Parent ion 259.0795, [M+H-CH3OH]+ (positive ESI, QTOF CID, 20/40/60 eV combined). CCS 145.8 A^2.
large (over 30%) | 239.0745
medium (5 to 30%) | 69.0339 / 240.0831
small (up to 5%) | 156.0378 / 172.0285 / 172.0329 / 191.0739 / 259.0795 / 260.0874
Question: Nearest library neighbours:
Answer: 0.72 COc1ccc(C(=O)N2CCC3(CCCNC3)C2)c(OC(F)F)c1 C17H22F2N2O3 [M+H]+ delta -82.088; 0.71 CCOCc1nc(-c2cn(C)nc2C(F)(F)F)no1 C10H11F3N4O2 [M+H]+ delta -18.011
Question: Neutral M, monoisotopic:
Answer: 290.0991
Question: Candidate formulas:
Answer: C11H21F3OS2 (-0.5 ppm), C11H13F3N4O2 (-2.1 ppm), C7H19ClN4O6 (-3.0 ppm), C15H21Cl2F (-6.9 ppm); 39 CHNOPSFCl formulas within 10 ppm
Question: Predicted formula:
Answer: C11H13F3N4O2
Question: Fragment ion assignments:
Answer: 240.0831 C10H10F2N4O+, 239.0745 C10H9F2N4O+
Question: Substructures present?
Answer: methoxy, pyrazole, trifluoromethyl
Question: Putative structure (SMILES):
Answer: COC(C)(C)c1nc(-c2cn(C)nc2C(F)(F)F)no1
Question: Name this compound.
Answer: 5-(2-methoxypropan-2-yl)-3-[1-methyl-3-(trifluoromethyl)-1H-pyrazol-4-yl]-1,2,4-oxadiazole
